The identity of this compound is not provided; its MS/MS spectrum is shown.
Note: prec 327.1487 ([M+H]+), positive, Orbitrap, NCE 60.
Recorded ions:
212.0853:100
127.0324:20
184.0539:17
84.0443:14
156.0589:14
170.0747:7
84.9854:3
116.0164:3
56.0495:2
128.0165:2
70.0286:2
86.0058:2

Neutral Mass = 326.1413
Precursor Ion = C14H23N4O3S+
Fragments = 212.0853 C9H14N3OS+, 184.0539 C7H10N3OS+, 127.0324 C5H7N2S+
Formula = C14H22N4O3S
Rdbe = 6
Groups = amide, aniline nitrogen, morpholine
Smiles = CC(C)c1nnc(N2CCOC(C(=O)N3CCOCC3)C2)s1
